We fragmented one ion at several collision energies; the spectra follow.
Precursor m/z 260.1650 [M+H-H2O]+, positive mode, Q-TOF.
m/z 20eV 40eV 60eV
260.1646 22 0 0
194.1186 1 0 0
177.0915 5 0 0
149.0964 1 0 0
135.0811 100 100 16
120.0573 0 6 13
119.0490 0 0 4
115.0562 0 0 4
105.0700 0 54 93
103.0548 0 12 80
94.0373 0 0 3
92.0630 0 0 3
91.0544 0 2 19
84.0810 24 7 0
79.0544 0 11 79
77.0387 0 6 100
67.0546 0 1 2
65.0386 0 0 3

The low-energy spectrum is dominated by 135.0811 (C9H11O+), the high-energy spectrum by 77.0387 (C6H5+).
Q: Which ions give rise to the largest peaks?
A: 135.0811 C9H11O+, 120.0573 C8H8O+, 105.0700 C8H9+, 103.0548 C8H7+, 91.0544 C7H7+, 84.0810 C5H10N+, 79.0544 C6H7+, 77.0387 C6H5+
Q: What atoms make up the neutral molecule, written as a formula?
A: C16H23NO3
Q: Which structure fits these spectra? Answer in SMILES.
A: COc1ccccc1C(C)CC(=O)NC1CC(C)(O)C1
